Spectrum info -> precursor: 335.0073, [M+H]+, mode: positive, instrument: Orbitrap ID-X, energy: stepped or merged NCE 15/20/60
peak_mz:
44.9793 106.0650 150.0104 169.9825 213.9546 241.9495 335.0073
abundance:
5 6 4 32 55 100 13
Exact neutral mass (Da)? 334.0001
What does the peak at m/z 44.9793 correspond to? CHS+
So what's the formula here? C15H11ClN2OS2
Index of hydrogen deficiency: 11
What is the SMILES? O=C(CSc1nc2cc(Cl)ccc2s1)Nc1ccccc1
